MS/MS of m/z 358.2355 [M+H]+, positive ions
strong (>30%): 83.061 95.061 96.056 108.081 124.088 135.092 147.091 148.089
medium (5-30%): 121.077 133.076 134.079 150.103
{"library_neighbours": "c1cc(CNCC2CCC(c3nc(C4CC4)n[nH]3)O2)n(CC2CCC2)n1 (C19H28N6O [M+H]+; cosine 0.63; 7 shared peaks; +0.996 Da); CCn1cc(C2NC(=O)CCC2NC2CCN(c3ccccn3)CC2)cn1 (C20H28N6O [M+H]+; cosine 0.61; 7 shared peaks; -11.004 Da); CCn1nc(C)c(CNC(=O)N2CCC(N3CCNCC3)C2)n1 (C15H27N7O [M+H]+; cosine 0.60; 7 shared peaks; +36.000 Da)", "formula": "C18H27N7O", "rdbe": "9", "groups": "lactam; secondary amine; imidazole", "smiles": "CCn1nnc(C)c1CNC1CCC(=O)N(C2CC2)C1c1nccn1C", "instrument": "Bruker timsTOF Pro 2", "collision_energy": "60 eV", "ccs": "180.9"}
